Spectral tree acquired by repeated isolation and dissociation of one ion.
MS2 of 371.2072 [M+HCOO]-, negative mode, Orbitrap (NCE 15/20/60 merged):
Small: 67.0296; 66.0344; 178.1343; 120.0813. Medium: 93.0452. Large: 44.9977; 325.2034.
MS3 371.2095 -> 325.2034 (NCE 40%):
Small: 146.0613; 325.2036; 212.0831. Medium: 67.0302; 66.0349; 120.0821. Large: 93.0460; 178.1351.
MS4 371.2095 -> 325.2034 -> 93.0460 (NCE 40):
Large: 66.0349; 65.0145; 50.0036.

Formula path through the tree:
C20H27N4O3- -(CH2O2)-> C19H25N4O- -(C14H20N2O)-> C5H5N2-
Formula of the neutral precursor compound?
C19H26N4O
Candidate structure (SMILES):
Cc1cccc(C)c1NC(=O)c1cnn(CCN2CCCCC2)c1
